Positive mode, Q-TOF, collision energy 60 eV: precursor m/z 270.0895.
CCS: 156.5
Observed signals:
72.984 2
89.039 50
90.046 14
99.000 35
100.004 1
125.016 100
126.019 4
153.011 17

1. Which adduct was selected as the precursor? [M+H]+
2. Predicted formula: C13H16ClNO3
3. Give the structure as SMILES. Cc1cccc(C(=O)NC(C)C(C)C(=O)O)c1Cl
